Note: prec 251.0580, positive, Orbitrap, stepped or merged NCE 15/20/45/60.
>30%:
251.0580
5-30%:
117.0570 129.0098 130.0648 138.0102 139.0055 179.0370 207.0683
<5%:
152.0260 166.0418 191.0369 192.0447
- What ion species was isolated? [M+H]+
- Which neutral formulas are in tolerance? C12H11ClN2O2 (-0.7 ppm), C10H15FO2S2 (+3.9 ppm), C8H12FN2O4P (-4.6 ppm); 14 CHNOPSFCl formulas within 5 ppm
- Determine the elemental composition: C12H11ClN2O2
- Does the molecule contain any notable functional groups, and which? carboxylic acid; benzene ring; pyrazole; aryl chloride
- Resolved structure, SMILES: CCc1c(C(=O)O)cnn1-c1ccc(Cl)cc1
